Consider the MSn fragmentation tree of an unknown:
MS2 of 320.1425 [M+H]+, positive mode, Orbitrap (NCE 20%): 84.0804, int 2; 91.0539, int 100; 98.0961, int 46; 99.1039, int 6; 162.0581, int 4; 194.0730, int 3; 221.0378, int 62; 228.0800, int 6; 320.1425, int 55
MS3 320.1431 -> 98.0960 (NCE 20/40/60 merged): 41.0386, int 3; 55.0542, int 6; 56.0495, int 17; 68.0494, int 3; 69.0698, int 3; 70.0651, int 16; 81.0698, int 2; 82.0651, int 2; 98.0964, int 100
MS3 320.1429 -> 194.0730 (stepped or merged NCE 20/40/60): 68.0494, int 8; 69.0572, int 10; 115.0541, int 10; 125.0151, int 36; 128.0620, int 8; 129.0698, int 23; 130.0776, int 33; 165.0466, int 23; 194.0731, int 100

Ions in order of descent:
C16H22N3O2S+ -(C10H10N2O2S)-> C6H12N+
Question: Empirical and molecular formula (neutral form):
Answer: C16H21N3O2S
Question: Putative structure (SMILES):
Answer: CC1CCCN(S(=O)(=O)c2cnn(Cc3ccccc3)c2)C1
